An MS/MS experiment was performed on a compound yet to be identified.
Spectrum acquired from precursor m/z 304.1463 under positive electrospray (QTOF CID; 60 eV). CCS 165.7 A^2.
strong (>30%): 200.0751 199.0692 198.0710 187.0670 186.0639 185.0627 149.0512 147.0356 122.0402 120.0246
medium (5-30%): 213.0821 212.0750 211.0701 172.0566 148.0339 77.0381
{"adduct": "[M+H]+", "formula": "C16H18FN3O2", "smiles": "CNC(=O)C12CCOCC1CN(c1ccc(F)cc1C#N)C2"}
